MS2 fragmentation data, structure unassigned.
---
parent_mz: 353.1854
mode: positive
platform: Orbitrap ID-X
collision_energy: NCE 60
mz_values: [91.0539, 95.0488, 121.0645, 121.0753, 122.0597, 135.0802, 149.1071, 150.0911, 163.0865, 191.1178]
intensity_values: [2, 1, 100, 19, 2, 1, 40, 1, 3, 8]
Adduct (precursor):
[M+H]+
Formula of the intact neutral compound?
C21H24N2O3
What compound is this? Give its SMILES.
COc1ccc(CCC(=O)Nc2ccc3c(c2)N(C(C)=O)CCC3)cc1
